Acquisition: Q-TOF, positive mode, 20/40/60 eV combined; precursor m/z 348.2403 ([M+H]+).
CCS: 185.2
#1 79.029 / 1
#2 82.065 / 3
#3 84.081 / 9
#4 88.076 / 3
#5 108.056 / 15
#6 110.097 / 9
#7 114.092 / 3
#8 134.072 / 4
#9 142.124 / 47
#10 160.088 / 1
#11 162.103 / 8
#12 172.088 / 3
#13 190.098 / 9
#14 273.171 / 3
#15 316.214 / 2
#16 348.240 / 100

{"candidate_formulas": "C15H30FN5O3 (-0.7 ppm), C18H29N5O2 (+2.6 ppm), C17H34ClN3O2 (-2.7 ppm), C18H37NOS2 (+3.9 ppm); 13 CHNOPSFCl formulas within 10 ppm", "formula": "C18H29N5O2", "precursor_ion": "C18H30N5O2+", "fragments": "142.124 C8H16NO+; 108.056 C5H6N3+; 84.081 C5H10N+", "diagnostic_ions": "84.081 = tetrahydropyridinium (piperidine type)", "groups": "amide, methoxy, tertiary amine, piperidine", "smiles": "COCCN1CCCC(NC(=O)C2CCN(c3cnccn3)CC2)C1"}
